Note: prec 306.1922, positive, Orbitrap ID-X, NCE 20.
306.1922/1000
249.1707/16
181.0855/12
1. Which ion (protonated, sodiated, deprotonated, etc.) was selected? [M+H]+
2. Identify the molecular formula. C15H23N5O2
3. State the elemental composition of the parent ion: C15H24N5O2+
4. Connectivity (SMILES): CCCCCN1CCCn2c1nc1c2c(=O)n(C)c(=O)n1C
